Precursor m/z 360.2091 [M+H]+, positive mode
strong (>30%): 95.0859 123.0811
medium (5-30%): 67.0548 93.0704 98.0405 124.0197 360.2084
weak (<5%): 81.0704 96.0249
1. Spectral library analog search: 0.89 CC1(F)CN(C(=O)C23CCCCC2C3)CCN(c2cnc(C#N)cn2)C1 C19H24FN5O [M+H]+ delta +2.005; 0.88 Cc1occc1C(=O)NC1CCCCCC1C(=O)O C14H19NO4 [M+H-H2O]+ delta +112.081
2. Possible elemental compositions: C20H26FN3O2 (+2.6 ppm), C13H23F2N9O (+6.9 ppm), C15H24F3N7 (-7.5 ppm); 41 CHNOPSFCl formulas within 10 ppm
3. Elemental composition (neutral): C20H26FN3O2
4. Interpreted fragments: 124.0197 C6H3FNO+; 98.0405 C5H5FN+; 95.0859 C7H11+
5. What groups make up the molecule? amide, pyridine, piperidine, aryl fluoride
6. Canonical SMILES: CC1CC(NC(=O)C23CCCCC2C3)CCN1C(=O)c1ccncc1F
7. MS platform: Bruker timsTOF Pro 2
8. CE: stepped 20/40/60 eV
9. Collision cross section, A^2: 186.6
